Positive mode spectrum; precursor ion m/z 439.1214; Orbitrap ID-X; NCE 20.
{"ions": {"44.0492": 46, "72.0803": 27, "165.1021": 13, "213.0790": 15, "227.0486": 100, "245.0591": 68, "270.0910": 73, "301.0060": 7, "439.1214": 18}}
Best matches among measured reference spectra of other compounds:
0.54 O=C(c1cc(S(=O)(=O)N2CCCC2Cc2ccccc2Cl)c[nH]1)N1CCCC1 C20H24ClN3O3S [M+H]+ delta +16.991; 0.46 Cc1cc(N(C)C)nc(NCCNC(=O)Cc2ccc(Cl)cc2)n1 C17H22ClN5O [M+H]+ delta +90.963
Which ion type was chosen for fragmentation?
[M+H]+
Q: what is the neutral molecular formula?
C19H23ClN4O4S
What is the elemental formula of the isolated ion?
C19H24ClN4O4S+
Major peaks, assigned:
270.0910 C11H16N3O3S+; 227.0486 C9H11N2O3S+; 213.0790 C10H14ClN2O+; 72.0803 C4H10N+; 44.0492 C2H6N+
Structure, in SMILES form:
Cc1ccc(Cl)cc1NC(=O)CN(C)S(=O)(=O)c1c[nH]c(C(=O)N2CCCC2)c1
Name:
N-(5-CHLORO-2-METHYLPHENYL)-2-[N-METHYL5-(PYRROLIDINE-1-CARBONYL)-1H-PYRROLE-3-SULFONAMIDO]ACETAMIDE
